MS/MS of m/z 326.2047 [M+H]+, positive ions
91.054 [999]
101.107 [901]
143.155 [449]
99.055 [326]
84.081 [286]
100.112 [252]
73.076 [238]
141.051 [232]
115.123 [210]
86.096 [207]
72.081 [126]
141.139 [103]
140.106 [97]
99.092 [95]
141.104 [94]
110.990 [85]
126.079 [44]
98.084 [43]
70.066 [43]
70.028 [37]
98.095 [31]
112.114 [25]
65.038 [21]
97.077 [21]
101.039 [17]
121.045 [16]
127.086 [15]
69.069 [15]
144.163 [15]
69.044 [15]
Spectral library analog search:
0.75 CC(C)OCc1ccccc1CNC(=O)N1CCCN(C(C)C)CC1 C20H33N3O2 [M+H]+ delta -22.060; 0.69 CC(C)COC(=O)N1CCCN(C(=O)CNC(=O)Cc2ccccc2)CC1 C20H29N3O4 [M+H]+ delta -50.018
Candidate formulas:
C19H29ClFN (+0.5 ppm), C17H25F2N3O (+2.6 ppm), C17H28FN3S (-4.2 ppm), C10H28N7O3P (-5.2 ppm), C20H24FN3 (+6.1 ppm); 20 CHNOPSFCl formulas within 10 ppm
Formula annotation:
C17H25F2N3O
Elemental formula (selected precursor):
C17H26F2N3O+
Which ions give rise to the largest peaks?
143.155 C8H19N2+, 101.107 C5H13N2+, 91.054 C7H7+
Candidate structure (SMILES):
CC(C)N1CCCN(C(=O)NC(c2ccccc2)C(F)F)CC1
MS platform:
Bruker timsTOF Pro 2
CE:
60 eV
Collision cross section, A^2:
175.0
